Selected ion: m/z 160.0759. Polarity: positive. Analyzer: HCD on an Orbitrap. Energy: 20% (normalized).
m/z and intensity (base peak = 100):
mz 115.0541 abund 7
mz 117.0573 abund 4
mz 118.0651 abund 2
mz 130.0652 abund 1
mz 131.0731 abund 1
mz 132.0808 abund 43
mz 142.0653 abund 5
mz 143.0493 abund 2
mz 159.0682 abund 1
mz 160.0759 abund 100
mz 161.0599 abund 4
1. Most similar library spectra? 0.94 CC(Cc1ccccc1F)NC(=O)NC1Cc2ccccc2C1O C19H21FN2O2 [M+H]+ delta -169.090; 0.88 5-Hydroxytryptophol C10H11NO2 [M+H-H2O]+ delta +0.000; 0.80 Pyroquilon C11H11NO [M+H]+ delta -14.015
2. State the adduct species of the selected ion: [M+H]+
3. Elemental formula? C10H9NO
4. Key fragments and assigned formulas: 142.0653 C10H8N+; 132.0808 C9H10N+; 115.0541 C9H7+
5. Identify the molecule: 3-(furan-2-yl)aniline
6. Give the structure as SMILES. Nc1cccc(-c2ccco2)c1
